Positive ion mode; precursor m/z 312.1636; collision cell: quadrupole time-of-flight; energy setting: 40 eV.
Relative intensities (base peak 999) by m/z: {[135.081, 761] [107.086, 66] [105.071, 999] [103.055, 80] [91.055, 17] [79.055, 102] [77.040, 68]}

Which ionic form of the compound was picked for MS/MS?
[M+H]+
Monoisotopic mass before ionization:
311.1555
Precursor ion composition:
C16H26NO3S+
Peak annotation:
135.081 C9H11O+, 105.071 C8H9+, 103.055 C8H7+, 79.055 C6H7+, 77.040 C6H5+
Can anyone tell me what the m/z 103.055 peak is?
C8H7+
Lost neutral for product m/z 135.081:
C7H15NO2S
Diagnostic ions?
77.040 = phenyl
What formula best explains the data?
C16H25NO3S
Unsaturation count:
5
Groups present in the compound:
methoxy; tertiary amine; benzene ring
What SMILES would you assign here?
COc1cccc(CN2CCC(C)(C)S(=O)(=O)CC2)c1C
Putative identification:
4-[(3-methoxy-2-methylphenyl)methyl]-7,7-dimethyl-1lambda6,4-thiazepane-1,1-dione
